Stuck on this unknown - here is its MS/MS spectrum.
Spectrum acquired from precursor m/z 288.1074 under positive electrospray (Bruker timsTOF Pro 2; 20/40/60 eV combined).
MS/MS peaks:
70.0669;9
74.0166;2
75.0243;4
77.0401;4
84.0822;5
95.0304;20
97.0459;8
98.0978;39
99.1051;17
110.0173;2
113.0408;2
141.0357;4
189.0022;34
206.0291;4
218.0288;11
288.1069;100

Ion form [M+H]+; neutral M computed as 288.1074 - 1.0073 = 287.1001.
Of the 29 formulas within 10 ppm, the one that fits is C13H18FNO3S (+3.4 ppm, RDBE 5).
Key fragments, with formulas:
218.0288 C8H9FNO3S+, loss of C5H10
189.0022 C7H6FO3S+, loss of C6H13N
99.1051 C6H13N+, loss of C7H6FO3S
98.0978 C6H12N+, loss of C7H7FO3S
95.0304 C6H4F+, loss of C7H15NO3S
Fragment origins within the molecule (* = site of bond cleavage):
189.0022 *S(=O)(=O)c1cc(F)ccc1OC
99.1051 *N1CCCCCC1
98.0978 *N1CCCCCC1
95.0304 *c1ccc(F)cc1*
Final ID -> COc1ccc(F)cc1S(=O)(=O)N1CCCCCC1 | C13H18FNO3S
